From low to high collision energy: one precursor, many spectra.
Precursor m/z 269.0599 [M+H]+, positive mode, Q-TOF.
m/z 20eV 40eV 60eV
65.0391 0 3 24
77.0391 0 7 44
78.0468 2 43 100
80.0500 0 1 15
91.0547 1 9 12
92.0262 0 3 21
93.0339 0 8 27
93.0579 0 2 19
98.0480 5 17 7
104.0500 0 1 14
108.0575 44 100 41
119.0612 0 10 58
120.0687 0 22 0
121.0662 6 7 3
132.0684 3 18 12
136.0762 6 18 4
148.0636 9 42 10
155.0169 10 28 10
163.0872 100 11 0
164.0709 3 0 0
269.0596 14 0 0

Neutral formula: C11H12N2O4S. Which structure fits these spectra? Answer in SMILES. O=S(=O)(Cc1noc(C)n1)c1ccc(OC)cc1.
